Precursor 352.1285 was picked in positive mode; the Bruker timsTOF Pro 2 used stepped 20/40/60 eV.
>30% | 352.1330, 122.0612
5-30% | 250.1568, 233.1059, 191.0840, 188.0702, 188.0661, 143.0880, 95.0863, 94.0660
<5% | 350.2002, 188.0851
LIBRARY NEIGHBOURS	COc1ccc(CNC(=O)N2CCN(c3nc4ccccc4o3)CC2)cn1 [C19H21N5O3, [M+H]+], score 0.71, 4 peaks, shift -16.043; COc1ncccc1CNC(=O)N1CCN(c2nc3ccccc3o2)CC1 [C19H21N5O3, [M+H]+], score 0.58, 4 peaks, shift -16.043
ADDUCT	[M+Na]+
CANDIDATE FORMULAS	C20H18F3N (+0.4 ppm), C10H16F5N7 (+1.7 ppm), C9H24ClN7O2S (-2.4 ppm), C14H23N3O4S (-5.0 ppm); 47 CHNOPSFCl formulas within 10 ppm
FORMULA	C14H23N3O4S
SMILES	CCN(C(=O)NCc1ccc(OC)nc1)C(C)CS(C)(=O)=O
